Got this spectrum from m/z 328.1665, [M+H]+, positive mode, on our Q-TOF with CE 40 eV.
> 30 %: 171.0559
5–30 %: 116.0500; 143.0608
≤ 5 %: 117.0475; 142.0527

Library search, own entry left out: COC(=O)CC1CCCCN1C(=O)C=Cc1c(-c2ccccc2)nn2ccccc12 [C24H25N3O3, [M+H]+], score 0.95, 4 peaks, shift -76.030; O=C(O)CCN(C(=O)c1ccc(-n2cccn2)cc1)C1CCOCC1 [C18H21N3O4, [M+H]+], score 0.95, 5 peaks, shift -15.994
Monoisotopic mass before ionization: 327.1583
Formula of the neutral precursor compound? C18H21N3O3
Can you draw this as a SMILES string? O=C(O)CCC1CCCN(C(=O)c2ccc(-n3cccn3)cc2)C1
